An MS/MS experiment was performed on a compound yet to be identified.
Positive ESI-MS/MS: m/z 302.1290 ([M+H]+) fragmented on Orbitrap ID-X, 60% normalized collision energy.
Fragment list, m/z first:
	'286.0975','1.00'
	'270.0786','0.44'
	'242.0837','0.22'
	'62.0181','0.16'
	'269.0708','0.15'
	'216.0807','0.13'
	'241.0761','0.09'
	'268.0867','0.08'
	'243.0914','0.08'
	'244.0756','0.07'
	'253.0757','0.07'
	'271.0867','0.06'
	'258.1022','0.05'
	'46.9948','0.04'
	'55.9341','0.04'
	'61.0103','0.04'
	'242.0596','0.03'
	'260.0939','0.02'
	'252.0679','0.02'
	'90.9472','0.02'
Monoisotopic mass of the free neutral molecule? 301.1215
Anyone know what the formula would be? C19H15N3O
Rings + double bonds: 14
Propose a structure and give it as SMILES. COc1nc(N)c(C#N)c(-c2ccccc2)c1-c1ccccc1
